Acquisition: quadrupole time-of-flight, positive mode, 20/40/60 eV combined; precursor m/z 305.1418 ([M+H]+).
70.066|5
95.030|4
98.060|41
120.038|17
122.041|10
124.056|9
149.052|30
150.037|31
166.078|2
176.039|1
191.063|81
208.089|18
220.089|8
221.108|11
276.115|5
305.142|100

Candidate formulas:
C15H17FN4O2 (+3.2 ppm), C15H20N4OS (-4.1 ppm), C9H19F3N4O4 (-4.3 ppm), C16H26Cl2O (-5.1 ppm); 34 CHNOPSFCl formulas within 10 ppm
Write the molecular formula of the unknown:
C15H17FN4O2
Best-matching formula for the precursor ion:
C15H18FN4O2+
Peak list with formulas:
221.108 C12H14FN2O+; 208.089 C10H11FN3O+; 191.063 C10H8FN2O+; 150.037 C8H5FNO+; 149.052 C8H6FN2+; 124.056 C7H7FN+; 122.041 C7H5FN+; 98.060 C5H8NO+
Which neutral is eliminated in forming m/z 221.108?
C3H4N2O
Class-specific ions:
70.066 = pyrrolinium (proline/pyrrolidine immonium)
Putative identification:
N-[(2-fluorophenyl)(5-methyl-1,2,4-oxadiazol-3-yl)methyl]pyrrolidine-3-carboxamide
Annotated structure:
Cc1nc(C(NC(=O)C2CCNC2)c2ccccc2F)no1
